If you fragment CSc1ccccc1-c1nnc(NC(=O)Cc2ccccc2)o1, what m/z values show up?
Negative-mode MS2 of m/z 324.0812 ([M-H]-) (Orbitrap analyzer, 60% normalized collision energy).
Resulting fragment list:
191.028	41	C9H7N2OS-
176.004	48	C8H4N2OS-
159.056	999
120.003	20
117.034	191	C8H5O-
91.055	58	C7H7-
68.001	50	C2N2O-
41.014	233	CHN2-
